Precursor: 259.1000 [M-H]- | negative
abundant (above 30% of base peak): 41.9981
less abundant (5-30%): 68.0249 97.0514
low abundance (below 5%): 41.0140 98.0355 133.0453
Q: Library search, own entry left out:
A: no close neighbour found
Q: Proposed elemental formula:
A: C13H13FN4O
Q: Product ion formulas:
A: 97.0514 C3H5N4-, 68.0249 C2H2N3-, 41.9981 CNO-
Q: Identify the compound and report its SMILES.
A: C1(C(=O)NCc2ncn[nH]2)CC1c1ccc(F)cc1
Q: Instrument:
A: Orbitrap ID-X
Q: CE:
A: NCE 60%
